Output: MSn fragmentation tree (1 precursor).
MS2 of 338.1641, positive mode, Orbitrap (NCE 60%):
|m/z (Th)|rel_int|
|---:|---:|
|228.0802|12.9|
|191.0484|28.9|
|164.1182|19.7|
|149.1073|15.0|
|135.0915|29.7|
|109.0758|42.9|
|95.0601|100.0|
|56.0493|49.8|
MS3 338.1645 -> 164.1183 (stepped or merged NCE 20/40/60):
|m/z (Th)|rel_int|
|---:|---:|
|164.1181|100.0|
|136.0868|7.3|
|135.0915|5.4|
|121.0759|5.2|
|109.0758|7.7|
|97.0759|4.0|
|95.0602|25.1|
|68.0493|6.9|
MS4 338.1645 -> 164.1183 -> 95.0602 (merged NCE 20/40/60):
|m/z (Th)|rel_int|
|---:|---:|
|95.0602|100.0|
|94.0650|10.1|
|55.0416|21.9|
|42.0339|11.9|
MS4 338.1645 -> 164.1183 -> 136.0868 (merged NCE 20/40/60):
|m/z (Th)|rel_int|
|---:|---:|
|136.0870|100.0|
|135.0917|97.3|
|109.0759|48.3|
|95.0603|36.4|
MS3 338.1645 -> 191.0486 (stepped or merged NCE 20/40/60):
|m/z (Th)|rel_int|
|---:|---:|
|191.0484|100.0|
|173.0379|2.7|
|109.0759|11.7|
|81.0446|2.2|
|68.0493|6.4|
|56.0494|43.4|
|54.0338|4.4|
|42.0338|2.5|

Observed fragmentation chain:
C15H24N5O2S+ -(C6H10N2O2S)-> C9H14N3+ -(C4H7N)-> C5H7N2+
C15H24N5O2S+ -(C6H10N2O2S)-> C9H14N3+ -(C2H4)-> C7H10N3+
{"adduct": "[M+H]+", "formula": "C15H23N5O2S", "smiles": "c1(C)nc(S(=O)(=O)N2CCCC(c3ccn(C)n3)C2)cn1CC"}
